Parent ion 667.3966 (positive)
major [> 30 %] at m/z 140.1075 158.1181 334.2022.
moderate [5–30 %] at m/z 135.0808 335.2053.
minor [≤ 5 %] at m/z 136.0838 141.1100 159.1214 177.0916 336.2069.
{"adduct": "[2M+H]+", "neutral_mass": "333.1940", "formula": "C19H27NO4", "groups": "carboxylic acid, amide, methoxy, benzene ring, piperidine", "smiles": "COc1cccc(C(C)CC(=O)N2CCCCC2CCC(=O)O)c1", "instrument": "Bruker timsTOF Pro 2", "collision_energy": "20/40/60 eV combined", "ccs": "246.9"}
